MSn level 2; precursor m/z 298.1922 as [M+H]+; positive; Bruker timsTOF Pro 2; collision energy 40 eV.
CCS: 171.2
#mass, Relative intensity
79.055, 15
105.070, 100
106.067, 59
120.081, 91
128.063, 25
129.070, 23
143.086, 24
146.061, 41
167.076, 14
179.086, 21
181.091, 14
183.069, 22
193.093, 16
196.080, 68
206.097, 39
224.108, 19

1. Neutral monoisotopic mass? 297.1841
2. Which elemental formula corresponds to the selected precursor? C18H24N3O+
3. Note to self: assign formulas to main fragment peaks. 224.108 C15H14NO+, 183.069 C12H9NO+, 146.061 C9H8NO+, 129.070 C10H9+, 120.081 C8H10N+, 106.067 C7H8N+, 105.070 C8H9+, 79.055 C6H7+
4. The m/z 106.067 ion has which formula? C7H8N+
5. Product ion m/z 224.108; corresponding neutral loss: C3H10N2
6. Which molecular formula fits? C18H23N3O
7. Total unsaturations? 9
8. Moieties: amide; tertiary amine; benzene ring
9. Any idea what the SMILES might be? C1(c2cc[nH]c2C(=O)NCc2cccc(CN(C)C)c2)CC1
